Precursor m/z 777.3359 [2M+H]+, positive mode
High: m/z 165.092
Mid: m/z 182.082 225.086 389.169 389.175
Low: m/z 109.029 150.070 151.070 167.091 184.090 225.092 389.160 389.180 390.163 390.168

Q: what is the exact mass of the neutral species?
388.1634
Neutral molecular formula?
C20H24N2O6
Assign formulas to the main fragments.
225.086 C10H13N2O4+, 182.082 C9H12NO3+, 165.092 C10H13O2+
Calculate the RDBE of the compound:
10
Report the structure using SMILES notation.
COc1ccc(OC)c(C(C)NC(=O)NCCOc2ccc3c(c2)OCO3)c1
MS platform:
Bruker timsTOF Pro 2
Energy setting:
40 eV
